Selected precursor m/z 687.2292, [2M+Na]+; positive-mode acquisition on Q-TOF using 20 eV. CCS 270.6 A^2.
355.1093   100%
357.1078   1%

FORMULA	C17H20N2O3S
RDBE	9
